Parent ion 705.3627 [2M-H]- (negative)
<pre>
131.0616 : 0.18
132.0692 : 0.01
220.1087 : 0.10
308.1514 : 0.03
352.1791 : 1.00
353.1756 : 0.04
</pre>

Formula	C19H23N5O2
Groups	amide, benzene ring, imidazole, pyrazole
Smiles	Cc1nc2ccccc2n1CCNC(=O)c1n[nH]c2c1CC(C)OC2C
Instrument	Bruker timsTOF Pro 2
Collision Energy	40 eV
Ccs	274.1
